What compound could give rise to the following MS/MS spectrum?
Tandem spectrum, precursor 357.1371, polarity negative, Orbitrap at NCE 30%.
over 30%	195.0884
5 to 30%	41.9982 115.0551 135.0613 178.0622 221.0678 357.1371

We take [M-H]-, so the intact neutral weighs 357.1371 + 1.0073 = 358.1444 Da.
Mass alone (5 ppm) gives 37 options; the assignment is C18H19FN4O3, error +0.7 ppm, RDBE 11.
Peak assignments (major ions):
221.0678 C9H9N4O3-, loss of C9H9F
195.0884 C8H11N4O2-, loss of C10H7FO
178.0622 C8H8N3O2-, loss of C10H10FNO
135.0613 C9H8F-, loss of C9H10N4O3
115.0551 C9H7-, loss of C9H11FN4O3
41.9982 CNO-, loss of C17H18FN3O2; cyanate
Product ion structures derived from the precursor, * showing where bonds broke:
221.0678 *C(=O)NC1CCN(c2cc(=O)[nH]c(=O)[nH]2)C1
195.0884 *NC1CCN(c2cc(=O)[nH]c(=O)[nH]2)C1
178.0622 *C1CCN(c2cc(=O)[nH]c(=O)[nH]2)C1
135.0613 *CC=Cc1ccccc1F
The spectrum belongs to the C18H19FN4O3 compound O=C(CC=Cc1ccccc1F)NC1CCN(c2cc(=O)[nH]c(=O)[nH]2)C1.
